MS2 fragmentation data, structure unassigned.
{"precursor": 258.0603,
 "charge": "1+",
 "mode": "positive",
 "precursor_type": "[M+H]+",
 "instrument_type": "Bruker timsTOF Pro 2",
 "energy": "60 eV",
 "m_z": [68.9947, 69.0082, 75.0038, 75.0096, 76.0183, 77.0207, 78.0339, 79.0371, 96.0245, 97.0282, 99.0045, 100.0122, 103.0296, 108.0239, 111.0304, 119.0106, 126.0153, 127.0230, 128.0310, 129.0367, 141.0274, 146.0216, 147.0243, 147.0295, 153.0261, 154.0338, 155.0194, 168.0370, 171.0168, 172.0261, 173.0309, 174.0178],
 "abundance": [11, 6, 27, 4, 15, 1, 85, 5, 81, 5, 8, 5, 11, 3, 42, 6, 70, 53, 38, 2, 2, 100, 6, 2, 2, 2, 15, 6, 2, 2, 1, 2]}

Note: [M+H]+ assumed; M = 258.0603 - 1.0073 = 257.0530 Da.
Even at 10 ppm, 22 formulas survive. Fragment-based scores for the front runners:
C6H7F4N5O2 -2.2 ppm, 83%
C9H6F3N5O +2.3 ppm, 100%
C7H11F3N3O2P -4.2 ppm, 82%
C11H15NO2S2 -5.4 ppm, 86%
C9H9F2N5S -6.4 ppm, 72%
Unlike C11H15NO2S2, C9H6F3N5O can explain m/z 68.9947, namely as CF3+.
Fragment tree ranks C9H6F3N5O first (+2.3 ppm, RDBE 8).
MS2 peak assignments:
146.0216 C6H3F3N+, loss of C3H4N4O
128.0310 C6H4F2N+, loss of C3H3FN4O
126.0153 C6H2F2N+, loss of C3H5FN4O
111.0304 C3H3N4O+, loss of C6H4F3N
108.0239 C6H3FN+, loss of C3H4F2N4O
103.0296 C6H3N2+, loss of C3H4F3N3O
78.0339 C5H4N+, loss of C4H3F3N4O
76.0183 C5H2N+, loss of C4H5F3N4O
68.9947 CF3+, loss of C8H7N5O
Match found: C9H6F3N5O / N(C(=O)c1ccc(C(F)(F)F)nc1)c1nnc[nH]1
